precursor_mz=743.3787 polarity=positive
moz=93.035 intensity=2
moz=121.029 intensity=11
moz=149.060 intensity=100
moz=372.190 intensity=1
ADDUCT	[2M+H]+
FORMULA	C20H25N3O4
PRECURSOR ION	C40H51N6O8+
SMILES	CCOc1ccc(C(=O)N2CCC(OC)(c3nc(C4CC4)no3)CC2)cc1
NAME	4-(3-cyclopropyl-1,2,4-oxadiazol-5-yl)-1-(4-ethoxybenzoyl)-4-methoxypiperidine
INSTRUMENT	Bruker timsTOF Pro 2
COLLISION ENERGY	60 eV
CCS	284.6
